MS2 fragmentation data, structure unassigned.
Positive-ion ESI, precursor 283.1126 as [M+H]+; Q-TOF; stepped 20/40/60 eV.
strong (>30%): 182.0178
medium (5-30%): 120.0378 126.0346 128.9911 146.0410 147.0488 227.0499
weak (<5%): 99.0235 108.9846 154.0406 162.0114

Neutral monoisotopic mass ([M+H]+): 283.1126 - 1.0073 = 282.1053 Da
A 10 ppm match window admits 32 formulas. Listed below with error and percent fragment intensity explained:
C12H23ClO3S -1.1 ppm, 52%
C13H16ClFN4 +2.0 ppm, 84%
C9H18N2O8 -3.5 ppm, 56%
C11H12F2N6O +4.5 ppm, 39%
C13H16ClFN4 accounts for m/z 108.9846 as C6H2Cl+, something the runner-up C9H18N2O8 cannot do.
Selected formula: C13H16ClFN4 (error +2.0 ppm, RDBE 7).
Interpretation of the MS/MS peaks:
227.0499 C9H9ClFN4+, loss of butene (C4H8)
128.9911 C6H3ClF+, loss of C7H14N4
108.9846 C6H2Cl+, loss of C7H15FN4
Portions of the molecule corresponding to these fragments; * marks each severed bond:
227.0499 *NCc1cn(-c2cc(F)cc(Cl)c2)nn1
128.9911 *c1cc(F)cc(Cl)c1
108.9846 *c1cc(*)cc(Cl)c1
Verdict: CC(C)(C)NCc1cn(-c2cc(F)cc(Cl)c2)nn1 (formula C13H16ClFN4).
